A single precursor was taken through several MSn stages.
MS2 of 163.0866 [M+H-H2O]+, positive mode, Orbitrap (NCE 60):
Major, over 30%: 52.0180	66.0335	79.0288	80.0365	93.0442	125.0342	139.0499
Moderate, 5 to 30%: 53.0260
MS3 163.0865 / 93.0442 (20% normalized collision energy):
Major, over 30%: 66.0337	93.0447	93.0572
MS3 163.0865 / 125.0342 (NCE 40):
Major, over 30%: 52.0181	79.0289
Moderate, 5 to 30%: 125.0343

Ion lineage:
C9H11N2O+, minus C4H6O gives C5H5N2+
- Top-ranked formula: C9H12N2O2
- Write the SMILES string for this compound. CC1CCc2nc(C(=O)O)cn2C1
